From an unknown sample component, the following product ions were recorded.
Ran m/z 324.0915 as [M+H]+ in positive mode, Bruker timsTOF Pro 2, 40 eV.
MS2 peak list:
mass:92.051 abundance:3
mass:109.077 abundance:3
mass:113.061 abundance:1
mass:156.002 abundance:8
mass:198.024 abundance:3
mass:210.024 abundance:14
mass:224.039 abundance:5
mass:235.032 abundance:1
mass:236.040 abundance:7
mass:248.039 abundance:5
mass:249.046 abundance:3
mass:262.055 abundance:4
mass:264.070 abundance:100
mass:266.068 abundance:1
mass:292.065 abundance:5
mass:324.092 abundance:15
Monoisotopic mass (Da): 323.0837. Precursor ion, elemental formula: C15H16ClFN3O2+. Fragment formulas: 292.065 C14H12ClFN3O+, 264.070 C13H12ClFN3+, 262.055 C13H10ClFN3+, 248.039 C12H8ClFN3+, 236.040 C11H8ClFN3+, 224.039 C10H8ClFN3+, 210.024 C9H6ClFN3+, 198.024 C8H6ClFN3+. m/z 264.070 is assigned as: C13H12ClFN3+. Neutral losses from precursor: CH4O (methanol) to 292.065. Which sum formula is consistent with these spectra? C15H15ClFN3O2. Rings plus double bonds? 9. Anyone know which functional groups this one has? ester, methoxy, benzene ring, aryl fluoride, aryl chloride. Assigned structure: COC(=O)C1CCc2nnc(-c3ccc(Cl)cc3F)n2CC1. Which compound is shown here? methyl 3-(4-chloro-2-fluorophenyl)-5H,6H,7H,8H,9H-[1,2,4]triazolo[4,3-a]azepine-7-carboxylate.
